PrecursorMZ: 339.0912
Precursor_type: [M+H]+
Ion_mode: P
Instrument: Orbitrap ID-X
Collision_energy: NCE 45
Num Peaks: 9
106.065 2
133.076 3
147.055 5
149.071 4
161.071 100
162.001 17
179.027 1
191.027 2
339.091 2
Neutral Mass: 338.0837
Formula: C17H14N4O2S
Fragments: 162.001 C8H4NOS+, 161.071 C9H9N2O+, 147.055 C8H7N2O+
Smiles: Cn1nccc1-c1ccc(CNC(=O)c2ccc3ncsc3c2)o1
